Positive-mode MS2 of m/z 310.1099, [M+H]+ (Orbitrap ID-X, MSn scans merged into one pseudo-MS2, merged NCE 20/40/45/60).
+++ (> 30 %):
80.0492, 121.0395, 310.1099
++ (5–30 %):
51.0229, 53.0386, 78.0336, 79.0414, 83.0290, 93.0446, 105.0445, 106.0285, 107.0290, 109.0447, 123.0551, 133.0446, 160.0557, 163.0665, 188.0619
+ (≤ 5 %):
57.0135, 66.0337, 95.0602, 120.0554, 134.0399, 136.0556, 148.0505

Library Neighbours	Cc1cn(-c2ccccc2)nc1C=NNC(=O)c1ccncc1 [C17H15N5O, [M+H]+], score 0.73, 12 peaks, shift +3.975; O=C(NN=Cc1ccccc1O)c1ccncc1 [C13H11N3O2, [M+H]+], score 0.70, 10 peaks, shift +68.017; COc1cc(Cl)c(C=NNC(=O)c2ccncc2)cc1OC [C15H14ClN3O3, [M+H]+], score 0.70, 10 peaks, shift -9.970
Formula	C16H12FN5O
Fragments	188.0619 C10H7FN3+, 163.0665 C9H8FN2+, 123.0551 C6H7N2O+, 121.0395 C6H5N2O+, 106.0285 C6H4NO+, 105.0445 C6H5N2+, 80.0492 C5H6N+, 78.0336 C5H4N+
Rdbe	13
Smiles	O=C(NN=Cc1cn[nH]c1-c1ccc(F)cc1)c1ccncc1
